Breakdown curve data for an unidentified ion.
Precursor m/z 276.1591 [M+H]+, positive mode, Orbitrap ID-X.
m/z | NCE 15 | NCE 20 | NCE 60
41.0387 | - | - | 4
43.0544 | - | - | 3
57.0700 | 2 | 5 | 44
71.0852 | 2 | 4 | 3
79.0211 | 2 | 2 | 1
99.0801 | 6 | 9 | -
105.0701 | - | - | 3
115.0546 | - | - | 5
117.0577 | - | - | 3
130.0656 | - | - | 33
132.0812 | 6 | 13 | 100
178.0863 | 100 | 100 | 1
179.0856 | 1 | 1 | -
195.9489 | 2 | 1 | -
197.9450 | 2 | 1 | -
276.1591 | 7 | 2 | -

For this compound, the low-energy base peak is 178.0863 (C10H12NO2+) and the high-energy base peak is 132.0812 (C9H10N+).
{"fragments": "178.0863 C10H12NO2+; 132.0812 C9H10N+; 130.0656 C9H8N+; 57.0700 C4H9+", "formula": "C16H21NO3", "smiles": "CC(C)(C)CC(=O)N1Cc2ccccc2CC1C(=O)O"}
